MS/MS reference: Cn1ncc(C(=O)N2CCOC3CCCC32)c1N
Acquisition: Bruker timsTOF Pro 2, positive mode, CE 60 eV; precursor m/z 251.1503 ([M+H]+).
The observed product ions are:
tall:
124.051
medium:
67.030; 79.030; 81.045; 82.029; 84.081; 97.040; 107.024
